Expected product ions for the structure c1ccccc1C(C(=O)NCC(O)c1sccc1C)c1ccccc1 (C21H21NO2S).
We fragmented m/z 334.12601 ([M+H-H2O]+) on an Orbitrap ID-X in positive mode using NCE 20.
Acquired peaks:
- Tall: 140.05276 [C7H10NS+] 167.08546 [C13H11+]
- Medium: 123.02616 [C7H7S+] 334.12576 [C21H20NOS+]
